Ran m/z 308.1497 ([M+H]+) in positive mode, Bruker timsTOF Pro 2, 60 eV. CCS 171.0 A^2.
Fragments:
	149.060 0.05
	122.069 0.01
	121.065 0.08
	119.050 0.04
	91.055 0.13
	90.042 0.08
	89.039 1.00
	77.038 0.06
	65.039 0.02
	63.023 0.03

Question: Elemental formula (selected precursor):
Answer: C16H22NO5+
Question: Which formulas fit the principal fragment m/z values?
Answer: 121.065 C8H9O+, 91.055 C7H7+, 89.039 C7H5+
Question: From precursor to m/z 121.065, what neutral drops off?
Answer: C8H13NO4
Question: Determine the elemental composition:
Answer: C16H21NO5
Question: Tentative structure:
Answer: COCc1cccc(C(=O)N(CC(=O)O)C2CCOCC2)c1
